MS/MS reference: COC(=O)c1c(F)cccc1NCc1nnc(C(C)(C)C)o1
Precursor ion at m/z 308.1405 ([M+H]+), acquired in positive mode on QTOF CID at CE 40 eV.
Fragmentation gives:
strong (>30%): 150.0354
medium (5-30%): 127.0871 192.0570 248.1196
weak (<5%): 102.0339 123.0246 137.0518 164.0623 165.0464
CCS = 171.4
